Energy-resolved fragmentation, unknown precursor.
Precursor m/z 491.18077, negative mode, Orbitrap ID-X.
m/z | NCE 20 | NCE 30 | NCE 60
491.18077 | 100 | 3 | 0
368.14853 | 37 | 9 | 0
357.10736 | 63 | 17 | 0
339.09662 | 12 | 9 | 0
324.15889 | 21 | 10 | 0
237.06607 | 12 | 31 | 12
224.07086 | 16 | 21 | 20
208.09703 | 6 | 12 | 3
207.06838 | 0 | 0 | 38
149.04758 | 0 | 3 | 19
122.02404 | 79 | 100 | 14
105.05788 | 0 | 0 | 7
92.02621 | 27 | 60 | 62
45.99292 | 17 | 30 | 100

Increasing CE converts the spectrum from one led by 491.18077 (C27H27N2O7-) to one led by 45.99292 (NO2-).
ADDUCT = [M-H]-
FRAGMENTS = 368.14853 C21H22NO5-, 357.10736 C18H17N2O6-, 339.09662 C18H15N2O5-, 324.15889 C20H22NO3-, 237.06607 C14H9N2O2-, 208.09703 C11H14NO3-, 207.06838 C14H9NO-, 149.04758 C8H7NO2-
FORMULA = C27H28N2O7
CLASS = Hydropyridines
SMILES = COCCOC(=O)C1=C(C)NC(C)=C(C(=O)OCC=Cc2ccccc2)C1c1cccc([N+](=O)[O-])c1
NAME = cilnidipine
